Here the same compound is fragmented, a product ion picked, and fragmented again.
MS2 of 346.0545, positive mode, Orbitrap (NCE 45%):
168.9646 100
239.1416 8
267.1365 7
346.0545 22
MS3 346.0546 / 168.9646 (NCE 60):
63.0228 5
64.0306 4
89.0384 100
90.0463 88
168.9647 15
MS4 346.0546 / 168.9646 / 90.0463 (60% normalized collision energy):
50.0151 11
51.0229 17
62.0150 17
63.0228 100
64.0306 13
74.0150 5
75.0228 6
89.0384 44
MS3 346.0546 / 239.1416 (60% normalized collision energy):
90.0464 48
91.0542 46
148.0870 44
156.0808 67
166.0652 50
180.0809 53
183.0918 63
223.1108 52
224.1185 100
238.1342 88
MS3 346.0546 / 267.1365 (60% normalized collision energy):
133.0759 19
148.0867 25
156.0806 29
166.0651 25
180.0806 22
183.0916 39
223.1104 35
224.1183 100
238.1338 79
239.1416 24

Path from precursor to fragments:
C16H17BrN3O+, minus C9H11N3O gives C7H6Br+, minus Br gives C7H6+
C16H17BrN3O+, minus CBrO gives C15H17N3+
C16H17BrN3O+, minus Br gives C16H17N3O+
1. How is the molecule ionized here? [M+H]+
2. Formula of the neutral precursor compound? C16H16BrN3O
3. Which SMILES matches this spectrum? Cc1nc(C)c2c(n1)N(Cc1ccc(Br)cc1)C(=O)CC2
